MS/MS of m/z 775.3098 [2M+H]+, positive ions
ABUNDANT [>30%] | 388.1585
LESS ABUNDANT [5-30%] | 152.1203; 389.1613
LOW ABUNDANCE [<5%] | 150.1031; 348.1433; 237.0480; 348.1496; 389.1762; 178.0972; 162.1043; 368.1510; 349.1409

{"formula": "C19H19F2N5O2", "fragments": "388.1585 C19H20F2N5O2+", "smiles": "O=C(c1c[nH]nc1-c1cccc(OC(F)F)c1)N1CCC(c2ccn[nH]2)CC1", "instrument": "Bruker timsTOF Pro 2", "collision_energy": "40 eV", "ccs": "265.7"}
